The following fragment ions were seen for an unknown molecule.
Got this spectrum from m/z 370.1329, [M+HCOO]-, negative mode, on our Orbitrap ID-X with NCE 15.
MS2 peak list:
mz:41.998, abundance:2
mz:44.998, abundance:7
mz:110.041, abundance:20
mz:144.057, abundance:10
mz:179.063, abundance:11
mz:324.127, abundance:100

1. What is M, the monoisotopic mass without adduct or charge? 325.1339
2. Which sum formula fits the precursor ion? C18H17FN5O3-
3. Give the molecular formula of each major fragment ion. 324.127 C17H15FN5O-, 179.063 C9H8FN2O-, 110.041 C6H5FN-
4. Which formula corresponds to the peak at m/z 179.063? C9H8FN2O-
5. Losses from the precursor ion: CH2O2 (formic acid from the adduct) to 324.127
6. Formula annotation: C17H16FN5O
7. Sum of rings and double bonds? 12
8. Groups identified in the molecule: urea; benzene ring; pyridine; pyrazole; aryl fluoride
9. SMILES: O=C(NCCn1ccc(-c2ccccn2)n1)Nc1ccc(F)cc1
